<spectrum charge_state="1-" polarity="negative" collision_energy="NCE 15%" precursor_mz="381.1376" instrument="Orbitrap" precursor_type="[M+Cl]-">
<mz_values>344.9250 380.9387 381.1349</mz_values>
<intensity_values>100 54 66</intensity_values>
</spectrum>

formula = C22H22N2O2
